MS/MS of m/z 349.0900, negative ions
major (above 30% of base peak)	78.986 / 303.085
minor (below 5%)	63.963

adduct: [M+HCOO]-
formula: C12H20N2O3S2
neutral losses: CH2O2 (formic acid from the adduct) to 303.085
smiles: CC(CCS(C)(=O)=O)NC(=O)NC(C)c1cccs1
name: 3-(4-methanesulfonylbutan-2-yl)-1-[1-(thiophen-2-yl)ethyl]urea
instrument: Bruker timsTOF Pro 2
collision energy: 20 eV
ccs: 180.0
